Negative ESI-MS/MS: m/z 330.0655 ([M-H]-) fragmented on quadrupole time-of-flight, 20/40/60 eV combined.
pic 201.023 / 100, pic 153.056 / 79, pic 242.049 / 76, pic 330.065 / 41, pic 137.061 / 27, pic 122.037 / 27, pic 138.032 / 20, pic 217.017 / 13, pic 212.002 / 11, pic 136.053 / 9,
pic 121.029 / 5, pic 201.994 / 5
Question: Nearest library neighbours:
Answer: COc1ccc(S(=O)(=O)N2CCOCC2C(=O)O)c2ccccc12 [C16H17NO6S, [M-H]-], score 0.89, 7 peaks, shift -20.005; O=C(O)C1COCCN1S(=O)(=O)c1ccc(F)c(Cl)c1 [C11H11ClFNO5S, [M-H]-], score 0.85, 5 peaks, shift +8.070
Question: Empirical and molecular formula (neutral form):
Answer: C13H17NO7S
Question: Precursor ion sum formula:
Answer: C13H16NO7S-
Question: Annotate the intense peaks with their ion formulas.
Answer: 242.049 C10H12NO4S-, 201.023 C8H9O4S-, 137.061 C8H9O2-
Question: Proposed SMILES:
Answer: COc1cc(OC)cc(S(=O)(=O)N2CCOCC2C(=O)O)c1
